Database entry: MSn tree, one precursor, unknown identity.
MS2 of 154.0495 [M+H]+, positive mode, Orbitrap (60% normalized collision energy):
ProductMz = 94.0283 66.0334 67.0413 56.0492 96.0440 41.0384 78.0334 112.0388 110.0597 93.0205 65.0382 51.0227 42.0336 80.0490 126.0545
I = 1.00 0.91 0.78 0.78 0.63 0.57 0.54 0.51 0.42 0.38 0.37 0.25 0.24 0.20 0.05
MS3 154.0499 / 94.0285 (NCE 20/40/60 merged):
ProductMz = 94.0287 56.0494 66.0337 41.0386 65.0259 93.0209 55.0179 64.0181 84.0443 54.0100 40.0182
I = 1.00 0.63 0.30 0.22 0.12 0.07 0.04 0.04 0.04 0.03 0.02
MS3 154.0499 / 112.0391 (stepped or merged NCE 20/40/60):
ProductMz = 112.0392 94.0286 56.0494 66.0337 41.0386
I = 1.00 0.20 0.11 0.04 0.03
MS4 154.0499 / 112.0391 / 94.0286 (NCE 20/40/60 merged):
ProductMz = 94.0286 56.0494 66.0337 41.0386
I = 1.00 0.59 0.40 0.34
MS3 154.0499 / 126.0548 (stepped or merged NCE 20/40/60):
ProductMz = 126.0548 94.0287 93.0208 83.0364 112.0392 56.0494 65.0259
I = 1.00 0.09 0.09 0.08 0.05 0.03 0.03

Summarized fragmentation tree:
C7H8NO3+, minus C2H4O2 gives C5H4NO+
C7H8NO3+, minus C2H2O gives C5H6NO2+, minus H2O gives C5H4NO+
C7H8NO3+, minus CO gives C6H8NO2+
Molecular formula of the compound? C7H7NO3
SMILES: Cn1c(C(=O)O)cccc1=O
